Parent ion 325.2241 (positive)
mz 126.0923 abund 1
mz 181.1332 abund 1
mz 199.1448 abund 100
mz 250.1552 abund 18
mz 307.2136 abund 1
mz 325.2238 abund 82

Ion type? [M+H]+. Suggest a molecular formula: C16H28N4O3. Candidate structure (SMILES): CC(O)CNC(=O)C1CCN(Cc2noc(C(C)(C)C)n2)CC1. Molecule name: 1-[(5-tert-butyl-1,2,4-oxadiazol-3-yl)methyl]-N-(2-hydroxypropyl)piperidine-4-carboxamide. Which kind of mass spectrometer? Bruker timsTOF Pro 2. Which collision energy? 20 eV. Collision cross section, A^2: 186.4.
